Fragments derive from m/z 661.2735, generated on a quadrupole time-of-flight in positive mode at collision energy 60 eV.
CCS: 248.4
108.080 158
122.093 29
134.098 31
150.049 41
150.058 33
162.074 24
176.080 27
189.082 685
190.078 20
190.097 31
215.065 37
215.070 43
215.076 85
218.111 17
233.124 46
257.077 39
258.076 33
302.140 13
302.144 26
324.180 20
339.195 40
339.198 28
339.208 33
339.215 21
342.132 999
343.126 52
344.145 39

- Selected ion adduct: [2M+Na]+
- Neutral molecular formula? C17H21NO5
- Functional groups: carboxylic acid; amide; benzene ring; morpholine
- Structural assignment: O=C(O)CC1COCCN1C(=O)c1cccc(C2CCOC2)c1
- Identity: 2-{4-[3-(oxolan-3-yl)benzoyl]morpholin-3-yl}acetic acid
